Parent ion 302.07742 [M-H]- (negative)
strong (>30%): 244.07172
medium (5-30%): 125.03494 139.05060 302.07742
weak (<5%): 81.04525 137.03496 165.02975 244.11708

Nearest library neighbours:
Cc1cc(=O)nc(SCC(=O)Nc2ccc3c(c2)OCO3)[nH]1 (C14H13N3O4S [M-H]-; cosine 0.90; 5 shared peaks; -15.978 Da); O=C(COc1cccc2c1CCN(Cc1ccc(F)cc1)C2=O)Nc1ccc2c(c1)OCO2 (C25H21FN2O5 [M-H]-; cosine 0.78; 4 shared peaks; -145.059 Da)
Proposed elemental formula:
C14H13N3O5
Identify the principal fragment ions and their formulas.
244.07172 C12H10N3O3-, 139.05060 C6H7N2O2-, 125.03494 C5H5N2O2-
Total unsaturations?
10
Groups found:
ester; amide; benzene ring; pyrazole
Proposed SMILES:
Cc1cc(C(=O)OCC(=O)Nc2ccc3c(c2)OCO3)n[nH]1
Which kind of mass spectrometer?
Orbitrap ID-X
Which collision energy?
NCE 15%
